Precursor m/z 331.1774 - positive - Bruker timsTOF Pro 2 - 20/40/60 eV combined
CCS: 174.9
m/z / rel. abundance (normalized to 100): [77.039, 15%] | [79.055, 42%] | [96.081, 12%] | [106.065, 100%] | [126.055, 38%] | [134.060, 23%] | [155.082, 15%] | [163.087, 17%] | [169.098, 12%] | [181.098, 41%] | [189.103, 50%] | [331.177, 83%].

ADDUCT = [M+H]+
FORMULA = C17H22N4O3
PRECURSOR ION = C17H23N4O3+
FRAGMENTS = 189.103 C11H13N2O+; 181.098 C9H13N2O2+; 106.065 C7H8N+
SMILES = C1C(N2CC(C(=O)NC)CC2=O)CN1C(=O)c1cccc(CC)n1
